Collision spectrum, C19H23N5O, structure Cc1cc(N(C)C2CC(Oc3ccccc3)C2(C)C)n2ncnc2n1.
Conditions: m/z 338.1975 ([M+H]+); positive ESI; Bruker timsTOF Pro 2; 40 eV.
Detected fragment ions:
79.0543  26.3% [C6H7+], 81.0701  44.1% [C6H9+]
105.0701  17.2% [C8H9+], 107.0494  18.4% [C7H7O+]
109.0511  14.4%, 133.0655  44.6% [C9H9O+]
149.0831  9.7%, 164.0939  100.0% [C7H10N5+]
CCS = 185.6
